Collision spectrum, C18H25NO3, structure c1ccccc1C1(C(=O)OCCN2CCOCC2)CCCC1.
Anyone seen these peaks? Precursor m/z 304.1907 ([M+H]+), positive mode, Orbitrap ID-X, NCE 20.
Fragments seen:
S (>30%)	114.0914 [C6H12NO+]; 145.1013 [C11H13+]; 304.1910 [C18H26NO3+]
M (5-30%)	217.1226 [C14H17O2+]
